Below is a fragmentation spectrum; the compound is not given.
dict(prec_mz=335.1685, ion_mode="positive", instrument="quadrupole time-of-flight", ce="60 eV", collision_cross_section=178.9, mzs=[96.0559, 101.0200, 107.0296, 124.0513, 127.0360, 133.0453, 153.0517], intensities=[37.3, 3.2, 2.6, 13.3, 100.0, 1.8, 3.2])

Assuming [M+H]+, what neutral mass results? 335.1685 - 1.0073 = 334.1612 Da.
Within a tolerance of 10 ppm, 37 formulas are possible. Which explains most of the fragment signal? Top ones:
C14H21F3N4O2 -1.3 ppm, 99%
C17H20F2N4O +2.1 ppm, 100%
C14H24F2N4OS -8.0 ppm, 99%
Given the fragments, C17H20F2N4O is the most plausible formula (+2.1 ppm; RDBE 9).
Fragments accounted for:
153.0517 C9H7F2+, loss of C8H14N4O
127.0360 C7H5F2+, loss of C10H16N4O
124.0513 C5H6N3O+, loss of C12H15F2N
96.0559 C4H6N3+, loss of C13H15F2NO
Verdict: O=C(CCc1nnc[nH]1)NC1(c2ccc(F)cc2F)CCCCC1 (formula C17H20F2N4O).
